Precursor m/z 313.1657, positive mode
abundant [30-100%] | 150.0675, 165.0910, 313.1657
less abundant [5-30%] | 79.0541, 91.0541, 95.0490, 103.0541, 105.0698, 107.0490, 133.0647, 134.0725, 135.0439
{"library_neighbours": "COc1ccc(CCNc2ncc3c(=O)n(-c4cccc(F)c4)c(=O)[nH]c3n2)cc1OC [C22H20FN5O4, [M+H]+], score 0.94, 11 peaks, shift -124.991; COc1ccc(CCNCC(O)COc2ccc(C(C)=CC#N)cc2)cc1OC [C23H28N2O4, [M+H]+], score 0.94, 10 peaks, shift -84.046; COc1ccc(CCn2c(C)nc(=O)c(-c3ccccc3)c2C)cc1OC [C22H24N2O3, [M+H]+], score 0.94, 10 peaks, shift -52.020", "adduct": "[M+H]+", "formula": "C17H20N4O2", "smiles": "COc1ccc(CCNc2nccn3nc(C)cc23)cc1OC", "instrument": "Orbitrap ID-X, MSn scans merged into one pseudo-MS2", "collision_energy": "NCE 20/40/45/60 merged"}
